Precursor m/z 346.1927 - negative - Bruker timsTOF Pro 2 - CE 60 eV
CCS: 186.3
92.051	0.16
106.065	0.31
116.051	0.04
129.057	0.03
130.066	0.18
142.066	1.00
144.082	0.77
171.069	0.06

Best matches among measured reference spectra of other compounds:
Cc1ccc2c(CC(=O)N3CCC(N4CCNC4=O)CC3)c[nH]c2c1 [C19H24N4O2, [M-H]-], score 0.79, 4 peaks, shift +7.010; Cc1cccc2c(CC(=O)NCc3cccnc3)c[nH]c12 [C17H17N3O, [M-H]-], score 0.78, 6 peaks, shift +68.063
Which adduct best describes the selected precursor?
[M-H]-
Which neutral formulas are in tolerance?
C14H27ClFN7 (-0.2 ppm), C22H25N3O (+0.6 ppm), C20H30NO2P (-4.1 ppm), C17H25F4N3 (+4.4 ppm), C15H30N3O4P (+7.4 ppm); 28 CHNOPSFCl formulas within 10 ppm
MolecularFormula:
C22H25N3O
Detected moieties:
amide, aniline nitrogen, benzene ring, indole, piperidine
Assigned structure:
Cc1cccc2c(CC(=O)NC3CCCN(c4ccccc4)C3)c[nH]c12
